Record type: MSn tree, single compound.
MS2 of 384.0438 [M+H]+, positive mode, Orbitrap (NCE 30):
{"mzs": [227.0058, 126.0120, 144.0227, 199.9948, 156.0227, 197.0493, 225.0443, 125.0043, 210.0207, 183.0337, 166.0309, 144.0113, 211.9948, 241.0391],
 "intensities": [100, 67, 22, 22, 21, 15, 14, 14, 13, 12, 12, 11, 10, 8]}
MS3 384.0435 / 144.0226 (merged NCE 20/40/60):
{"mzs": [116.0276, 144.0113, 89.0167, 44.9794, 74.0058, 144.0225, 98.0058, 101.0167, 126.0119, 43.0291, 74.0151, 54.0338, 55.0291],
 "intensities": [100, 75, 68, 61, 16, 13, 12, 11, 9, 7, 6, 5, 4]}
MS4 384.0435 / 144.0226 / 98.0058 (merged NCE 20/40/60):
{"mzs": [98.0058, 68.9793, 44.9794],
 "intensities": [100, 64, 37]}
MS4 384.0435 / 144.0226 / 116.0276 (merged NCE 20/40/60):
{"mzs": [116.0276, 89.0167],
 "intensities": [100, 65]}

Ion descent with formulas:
C13H14N5O5S2+, minus C9H8N2O4S gives C4H6N3OS+, minus H2N2O gives C4H4NS+
C13H14N5O5S2+, minus C9H8N2O4S gives C4H6N3OS+, minus CO gives C3H6N3S+
1. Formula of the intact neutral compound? C13H13N5O5S2
2. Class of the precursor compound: Lactams / Beta lactams
3. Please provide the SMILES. CON=C(C(=O)NC1C(=O)N2C(C(=O)O)=CCSC12)c1csc(N)n1
4. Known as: ceftizoxime
